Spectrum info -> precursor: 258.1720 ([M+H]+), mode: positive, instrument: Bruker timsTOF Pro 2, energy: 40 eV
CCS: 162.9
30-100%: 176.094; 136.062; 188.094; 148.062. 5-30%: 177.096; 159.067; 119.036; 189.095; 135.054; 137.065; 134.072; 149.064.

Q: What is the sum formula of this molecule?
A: C14H19N5
Q: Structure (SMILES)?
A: CC1(C)CC1CNc1ncnc2c1ncn2C1CC1
